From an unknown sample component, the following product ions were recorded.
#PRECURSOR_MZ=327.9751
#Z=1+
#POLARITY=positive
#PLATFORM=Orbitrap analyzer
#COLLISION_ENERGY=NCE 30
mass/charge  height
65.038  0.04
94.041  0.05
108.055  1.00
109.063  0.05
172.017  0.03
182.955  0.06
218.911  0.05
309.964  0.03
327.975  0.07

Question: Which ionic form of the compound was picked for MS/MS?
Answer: [M+H]+
Question: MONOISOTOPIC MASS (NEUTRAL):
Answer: 326.9677
Question: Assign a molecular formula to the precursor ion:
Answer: C11H11BrN3O2S+
Question: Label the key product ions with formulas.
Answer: 309.964 C11H9BrN3OS+, 218.911 C6H4BrO2S+, 109.063 C5H7N3+, 108.055 C5H6N3+
Question: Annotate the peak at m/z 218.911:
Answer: C6H4BrO2S+
Question: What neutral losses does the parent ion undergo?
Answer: H2O (water) to 309.964
Question: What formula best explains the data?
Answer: C11H10BrN3O2S
Question: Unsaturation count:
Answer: 8
Question: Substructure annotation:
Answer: sulfonamide; benzene ring; aryl bromide
Question: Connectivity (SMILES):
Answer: c1ccnnc1CNS(=O)(=O)c1ccccc1Br
